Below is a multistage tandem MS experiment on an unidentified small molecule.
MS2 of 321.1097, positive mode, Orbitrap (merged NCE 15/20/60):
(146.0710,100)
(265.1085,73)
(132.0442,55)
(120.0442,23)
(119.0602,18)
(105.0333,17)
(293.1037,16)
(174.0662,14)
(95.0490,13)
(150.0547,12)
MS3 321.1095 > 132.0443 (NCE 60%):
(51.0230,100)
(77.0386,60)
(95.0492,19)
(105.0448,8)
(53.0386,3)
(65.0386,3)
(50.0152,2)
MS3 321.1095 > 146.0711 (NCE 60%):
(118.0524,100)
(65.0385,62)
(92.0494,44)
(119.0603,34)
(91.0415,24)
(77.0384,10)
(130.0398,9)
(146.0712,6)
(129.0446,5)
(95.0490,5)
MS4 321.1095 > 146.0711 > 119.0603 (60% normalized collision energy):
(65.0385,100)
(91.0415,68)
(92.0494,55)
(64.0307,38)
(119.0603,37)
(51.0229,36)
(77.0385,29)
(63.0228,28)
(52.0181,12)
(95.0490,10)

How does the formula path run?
C16H13N6O2+ -(C8H5N3O2)-> C8H8N3+ -(CHN)-> C7H7N2+
Q: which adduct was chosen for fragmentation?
[M+H]+
Which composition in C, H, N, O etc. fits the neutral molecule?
C16H12N6O2
Annotated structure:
O=C(Cn1nnc2ccccc2c1=O)Nc1nc2ccccc2[nH]1
